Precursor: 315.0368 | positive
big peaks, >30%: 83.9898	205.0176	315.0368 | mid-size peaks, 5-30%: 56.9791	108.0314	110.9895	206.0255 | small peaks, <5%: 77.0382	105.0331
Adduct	[M+H]+
Candidate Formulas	C14H10N4OS2 (-0.3 ppm), C12H12FN2O3PS (+1.6 ppm), C7H13F3O8S (+3.8 ppm); 47 CHNOPSFCl formulas within 5 ppm
Formula	C14H10N4OS2
Smiles	c1ccc(SCc2nnc3sc(-c4ccco4)nn23)cc1
Instrument	Orbitrap ID-X
Collision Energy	merged NCE 20/30/60
